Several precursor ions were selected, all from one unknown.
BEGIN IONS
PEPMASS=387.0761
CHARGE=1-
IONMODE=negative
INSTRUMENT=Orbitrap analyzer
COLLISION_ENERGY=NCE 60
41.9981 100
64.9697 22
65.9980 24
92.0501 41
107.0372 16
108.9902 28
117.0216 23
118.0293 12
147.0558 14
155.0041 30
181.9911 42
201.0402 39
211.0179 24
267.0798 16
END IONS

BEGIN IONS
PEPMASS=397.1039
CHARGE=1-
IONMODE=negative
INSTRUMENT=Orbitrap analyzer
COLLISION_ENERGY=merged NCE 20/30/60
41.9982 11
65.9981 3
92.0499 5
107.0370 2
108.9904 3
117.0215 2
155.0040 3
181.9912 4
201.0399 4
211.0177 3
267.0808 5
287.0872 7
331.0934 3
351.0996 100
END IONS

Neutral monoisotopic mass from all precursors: 352.1067 from 387.0761 as [M+Cl]-, 352.1057 from 397.1039 as [M+HCOO]-.
Based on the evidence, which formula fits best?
C14H19F3N2O3S
Exercise: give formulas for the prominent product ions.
from the [M+HCOO]- precursor, 351.0996 C14H18F3N2O3S-, 287.0872 C12H16FN2O3S-, 267.0808 C12H15N2O3S-, 92.0499 C6H6N-, 41.9982 CNO-
Q: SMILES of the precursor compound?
CCCCN(C)S(=O)(=O)c1ccc(NC(=O)CC(F)(F)F)cc1
